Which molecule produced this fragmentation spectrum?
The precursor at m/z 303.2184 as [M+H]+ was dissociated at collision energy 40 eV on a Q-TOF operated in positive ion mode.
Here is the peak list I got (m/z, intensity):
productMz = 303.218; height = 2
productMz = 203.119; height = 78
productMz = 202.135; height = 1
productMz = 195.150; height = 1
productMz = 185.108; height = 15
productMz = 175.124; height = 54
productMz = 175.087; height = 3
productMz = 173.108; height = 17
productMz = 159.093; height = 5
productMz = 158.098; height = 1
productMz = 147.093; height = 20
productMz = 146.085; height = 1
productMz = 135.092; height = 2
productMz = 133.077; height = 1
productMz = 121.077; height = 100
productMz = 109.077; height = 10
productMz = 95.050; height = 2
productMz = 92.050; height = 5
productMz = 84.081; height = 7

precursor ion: C17H27N4O+
formula: C17H26N4O
rdbe: 7
smiles: Cc1ccc(N2CCC(C(=O)N3CCCC(N)C3)CC2)nc1
